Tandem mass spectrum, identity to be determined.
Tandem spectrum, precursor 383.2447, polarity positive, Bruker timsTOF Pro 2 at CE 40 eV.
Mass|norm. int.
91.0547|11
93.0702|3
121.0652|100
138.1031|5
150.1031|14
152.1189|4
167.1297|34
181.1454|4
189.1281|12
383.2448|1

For [M+H]+ the neutral molecule weighs 383.2447 - 1.0073 = 382.2374.
42 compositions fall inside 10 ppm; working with C22H30N4O2 (+1.4 ppm; RDBE 10).
The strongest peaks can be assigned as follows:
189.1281 C13H17O+, loss of C9H14N4O
167.1297 C8H15N4+, loss of C14H16O2
150.1031 C8H12N3+, loss of C14H19NO2
121.0652 C8H9O+, loss of C14H22N4O
91.0547 C7H7+, loss of C15H24N4O2
Structure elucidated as n12c(nnc1CNC(=O)C1(c3ccccc3OC)CCCCC1)CCCCC2; its formula is C22H30N4O2.
